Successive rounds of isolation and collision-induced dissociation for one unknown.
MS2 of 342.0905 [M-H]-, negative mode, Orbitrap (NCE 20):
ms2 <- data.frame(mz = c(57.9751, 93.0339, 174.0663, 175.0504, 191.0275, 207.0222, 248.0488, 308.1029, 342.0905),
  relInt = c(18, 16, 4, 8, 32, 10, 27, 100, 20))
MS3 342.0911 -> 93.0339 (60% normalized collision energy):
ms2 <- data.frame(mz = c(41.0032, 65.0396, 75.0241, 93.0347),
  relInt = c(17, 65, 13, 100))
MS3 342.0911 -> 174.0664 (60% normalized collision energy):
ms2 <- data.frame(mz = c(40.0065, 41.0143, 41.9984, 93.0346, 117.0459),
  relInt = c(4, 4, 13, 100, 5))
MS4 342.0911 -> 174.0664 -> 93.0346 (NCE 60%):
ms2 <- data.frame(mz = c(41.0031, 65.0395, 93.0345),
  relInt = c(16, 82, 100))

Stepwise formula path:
C17H16N3O3S- -(C11H11N3O2S)-> C6H5O-
{"formula": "C17H17N3O3S", "smiles": "c1cccc(OCC(=O)NC(=S)NNC(=O)c2ccc(C)cc2)c1"}
